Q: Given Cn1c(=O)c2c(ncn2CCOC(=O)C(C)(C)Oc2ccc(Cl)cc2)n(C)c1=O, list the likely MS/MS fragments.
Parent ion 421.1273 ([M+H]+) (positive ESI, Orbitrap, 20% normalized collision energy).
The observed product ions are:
S > 30 %: [114.0677 [C6H10O2+]; 169.0417 [C9H10ClO+]; 241.0630 [C12H14ClO3+]]
M 5–30 %: [69.0335 [C4H5O+]; 73.0285 [C3H5O2+]; 113.0598 [C6H9O2+]; 207.0881 [C9H11N4O2+]; 225.0987 [C9H13N4O3+]; 293.1251 [C13H17N4O4+]; 294.1327]
W ≤ 5 %: [421.1273 [C19H22ClN4O5+]]
